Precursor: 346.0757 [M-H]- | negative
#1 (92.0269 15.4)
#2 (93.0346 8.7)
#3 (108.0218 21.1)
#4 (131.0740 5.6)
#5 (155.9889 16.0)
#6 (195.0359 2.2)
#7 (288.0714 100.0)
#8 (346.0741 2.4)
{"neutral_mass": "347.0827", "candidate_formulas": "C17H17NO5S (+0.7 ppm), C18H13N5OS (-3.2 ppm), C10H14FN7O4S (+5.1 ppm); 84 CHNOPSFCl formulas within 10 ppm", "formula": "C17H17NO5S", "fragments": "288.0714 C15H14NO3S-; 155.9889 C6H4O3S-; 92.0269 C6H4O-", "smiles": "O=C(O)COc1ccc(S(=O)(=O)Nc2ccc3c(c2)CCC3)cc1", "name": "2-{4-[(2,3-dihydro-1H-inden-5-yl)sulfamoyl]phenoxy}acetic acid", "instrument": "Bruker timsTOF Pro 2", "collision_energy": "20/40/60 eV combined", "ccs": "173.2"}
